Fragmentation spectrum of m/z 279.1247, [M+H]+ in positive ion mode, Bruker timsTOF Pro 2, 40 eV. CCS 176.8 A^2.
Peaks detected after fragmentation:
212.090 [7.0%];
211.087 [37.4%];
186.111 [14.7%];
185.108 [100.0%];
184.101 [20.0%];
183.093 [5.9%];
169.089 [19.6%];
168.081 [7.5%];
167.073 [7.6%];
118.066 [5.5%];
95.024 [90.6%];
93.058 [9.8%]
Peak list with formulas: 211.087 C13H11N2O+; 185.108 C12H13N2+; 184.101 C12H12N2+; 169.089 C12H11N+; 168.081 C12H10N+; 167.073 C12H9N+; 95.024 C4H3N2O+; 93.058 C6H7N+
Which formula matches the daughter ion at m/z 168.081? C12H10N+
Write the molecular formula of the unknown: C16H14N4O
Equivalents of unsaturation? 12
Notes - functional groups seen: amide, benzene ring, pyridine, pyrazole
Deduced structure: O=C(Nc1ccc(Cc2ccncc2)cc1)c1cc[nH]n1
